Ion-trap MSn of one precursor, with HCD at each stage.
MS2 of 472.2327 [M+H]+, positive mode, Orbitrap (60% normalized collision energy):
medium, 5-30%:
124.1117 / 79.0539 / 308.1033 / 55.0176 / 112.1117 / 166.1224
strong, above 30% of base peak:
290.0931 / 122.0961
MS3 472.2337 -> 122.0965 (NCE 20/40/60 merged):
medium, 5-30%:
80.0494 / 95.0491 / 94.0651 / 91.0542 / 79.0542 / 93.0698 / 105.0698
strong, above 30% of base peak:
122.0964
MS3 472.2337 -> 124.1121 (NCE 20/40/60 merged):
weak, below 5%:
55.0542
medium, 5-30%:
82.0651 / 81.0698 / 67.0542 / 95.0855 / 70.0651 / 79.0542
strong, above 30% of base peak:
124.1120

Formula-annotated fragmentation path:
C27H30N5O3+ -(C19H18N4O3)-> C8H12N+
C27H30N5O3+ -(C19H16N4O3)-> C8H14N+
Formula	C27H29N5O3
Class	Benzene and substituted derivatives / Diphenylethers
Smiles	C=CC(=O)N1CCC(C2CCNc3c(C(N)=O)c(-c4ccc(Oc5ccccc5)cc4)nn32)CC1
Name	Zanubrutinib
